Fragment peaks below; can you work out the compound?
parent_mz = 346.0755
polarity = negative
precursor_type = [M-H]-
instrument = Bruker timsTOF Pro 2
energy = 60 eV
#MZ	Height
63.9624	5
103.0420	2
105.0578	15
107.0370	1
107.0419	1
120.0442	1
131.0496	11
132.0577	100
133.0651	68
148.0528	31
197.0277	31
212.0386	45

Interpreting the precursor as [M-H]- gives M = 346.0755 + 1.0073, i.e. 347.0828 Da.
Mass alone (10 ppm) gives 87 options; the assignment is C17H17NO5S, error +0.1 ppm, RDBE 10.
Annotated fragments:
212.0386 C9H10NO3S-, loss of C8H6O2
197.0277 C9H9O3S-, loss of C8H7NO2
133.0651 C9H9O-, loss of C8H7NO4S
132.0577 C9H8O-, loss of C8H8NO4S
131.0496 C9H7O-, loss of C8H9NO4S
Which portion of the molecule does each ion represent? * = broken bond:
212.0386 *NS(=O)(=O)c1ccc2c(c1)CC(C)O2
197.0277 *S(=O)(=O)c1ccc2c(c1)CC(C)O2
133.0651 *c1ccc2c(c1)CC(C)O2
132.0577 *c1ccc2c(c1)CC(C)O2
Record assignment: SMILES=Cc1c(NS(=O)(=O)c2ccc3c(c2)CC(C)O3)cccc1C(=O)O; formula=C17H17NO5S
